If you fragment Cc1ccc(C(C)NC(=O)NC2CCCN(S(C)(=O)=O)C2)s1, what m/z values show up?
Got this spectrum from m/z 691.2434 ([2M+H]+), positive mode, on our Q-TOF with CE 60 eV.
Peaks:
peak_mz	Relative	label
79.0538	4
92.0628	4
97.0115	5	C5H5S+
125.0424	100	C7H9S+
126.0559	4
127.0431	4
162.0576	22	C6H12NO2S+
162.0662	4
179.0858	15
205.0643	35	C7H13N2O3S+
CCS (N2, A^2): 251.4
